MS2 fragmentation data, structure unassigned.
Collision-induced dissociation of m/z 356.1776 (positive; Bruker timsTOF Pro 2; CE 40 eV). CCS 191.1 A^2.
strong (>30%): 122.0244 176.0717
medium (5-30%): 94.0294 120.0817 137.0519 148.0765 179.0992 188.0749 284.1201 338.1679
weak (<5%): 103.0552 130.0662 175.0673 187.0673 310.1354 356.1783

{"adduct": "[M+H]+", "formula": "C20H22FN3O2", "name": "2-cyclobutoxy-N-[2-fluoro-6-(pyrrolidin-1-yl)phenyl]pyridine-4-carboxamide", "smiles": "C1CCCN1c1cccc(F)c1NC(=O)c1ccnc(OC2CCC2)c1"}
